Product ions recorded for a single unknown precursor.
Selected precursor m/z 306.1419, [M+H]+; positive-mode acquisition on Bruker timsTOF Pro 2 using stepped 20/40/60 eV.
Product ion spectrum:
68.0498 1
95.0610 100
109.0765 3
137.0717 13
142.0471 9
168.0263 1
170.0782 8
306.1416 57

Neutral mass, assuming [M+H]+: 306.1419 - 1.0073 = 305.1346 Da.
Exam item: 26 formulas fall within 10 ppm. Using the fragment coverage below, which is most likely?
C11H23N5OS2 +0.7 ppm, 100%
C11H15N9O2 -0.8 ppm, 100%
C16H17F2N3O +2.1 ppm, 100%
C10H19N5O6 +3.6 ppm, 100%
Fragments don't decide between C16H17F2N3O and C11H15N9O2 here. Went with C16H17F2N3O (+2.1 ppm, RDBE 9).
Peak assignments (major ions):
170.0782 C9H10F2N+, loss of C7H8N2O
142.0471 C7H6F2N+, loss of C9H12N2O
137.0717 C7H9N2O+, loss of C9H9F2N
Parts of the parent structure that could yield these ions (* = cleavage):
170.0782 *N1CCCc2c(F)ccc(F)c21
137.0717 *C(=O)CCc1cnn(C)c1
The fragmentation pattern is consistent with Cn1cc(CCC(=O)N2CCCc3c(F)ccc(F)c32)cn1, formula C16H17F2N3O.
